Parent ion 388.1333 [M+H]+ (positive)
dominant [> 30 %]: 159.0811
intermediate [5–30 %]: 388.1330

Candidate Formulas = C13H27Cl2N5O2S (-0.6 ppm), C10H23FN7O4PS (+1.6 ppm), C19H21N3O4S (+1.9 ppm), C10H26N7O3PS2 (-4.1 ppm), C16H23Cl2N5O2 (+8.1 ppm); 125 CHNOPSFCl formulas within 10 ppm
Formula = C19H21N3O4S
Fragments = 159.0811 C11H11O+
Smiles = Cc1ccc2c(c1)OC1(C)CC2NC(=O)N1Cc1ccc(S(N)(=O)=O)cc1
Instrument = Bruker timsTOF Pro 2
Collision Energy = 20/40/60 eV combined
Ccs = 192.6
